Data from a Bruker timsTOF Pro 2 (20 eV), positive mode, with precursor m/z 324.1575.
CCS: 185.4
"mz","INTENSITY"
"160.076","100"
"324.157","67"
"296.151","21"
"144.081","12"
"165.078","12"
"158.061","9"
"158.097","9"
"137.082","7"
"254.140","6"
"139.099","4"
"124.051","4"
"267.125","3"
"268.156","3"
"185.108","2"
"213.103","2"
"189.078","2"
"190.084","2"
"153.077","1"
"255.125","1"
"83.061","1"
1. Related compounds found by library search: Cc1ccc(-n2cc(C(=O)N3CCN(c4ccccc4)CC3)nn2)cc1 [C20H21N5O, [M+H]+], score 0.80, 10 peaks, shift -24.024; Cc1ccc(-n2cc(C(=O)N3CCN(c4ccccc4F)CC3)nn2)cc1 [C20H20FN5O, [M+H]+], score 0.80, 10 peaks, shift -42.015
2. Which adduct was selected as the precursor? [M+H]+
3. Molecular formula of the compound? C16H17N7O
4. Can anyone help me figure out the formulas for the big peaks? 165.078 C7H9N4O+, 139.099 C6H11N4+, 137.082 C6H9N4+
5. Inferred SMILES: Cc1cccc(-n2cc(C(=O)N3CCn4nc(C)nc4C3)nn2)c1
